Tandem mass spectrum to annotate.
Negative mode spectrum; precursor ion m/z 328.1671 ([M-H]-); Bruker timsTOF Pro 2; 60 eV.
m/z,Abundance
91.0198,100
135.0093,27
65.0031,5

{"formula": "C18H23N3O3", "smiles": "Cc1cc(C)n(CC2CCN(C(=O)c3c(O)cccc3O)CC2)n1"}
